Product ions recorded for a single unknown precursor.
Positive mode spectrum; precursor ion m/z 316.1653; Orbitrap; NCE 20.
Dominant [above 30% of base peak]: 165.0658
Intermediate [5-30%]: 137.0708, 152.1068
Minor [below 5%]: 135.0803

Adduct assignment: [M+H]+
Molecular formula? C17H21N3O3
Any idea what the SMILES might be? COc1ccccc1CCNC(=O)C(C)n1nc(C)ccc1=O
